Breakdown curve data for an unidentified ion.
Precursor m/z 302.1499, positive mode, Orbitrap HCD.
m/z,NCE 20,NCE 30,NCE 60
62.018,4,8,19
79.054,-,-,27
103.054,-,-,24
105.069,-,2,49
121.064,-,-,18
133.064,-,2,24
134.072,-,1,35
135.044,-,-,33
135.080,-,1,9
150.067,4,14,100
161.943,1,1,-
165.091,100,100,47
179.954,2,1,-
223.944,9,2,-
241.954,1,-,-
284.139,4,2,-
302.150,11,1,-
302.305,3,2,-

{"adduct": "[M+H]+", "fragments": "165.091 C10H13O2+, 135.044 C8H7O2+, 133.064 C9H9O+, 121.064 C8H9O+, 105.069 C8H9+, 103.054 C8H7+, 79.054 C6H7+", "formula": "C16H19N3O3", "smiles": "COc1ccc(CCNC(=O)c2cncc(C)n2)cc1OC", "name": "N-[2-(3,4-dimethoxyphenyl)ethyl]-6-methylpyrazine-2-carboxamide"}
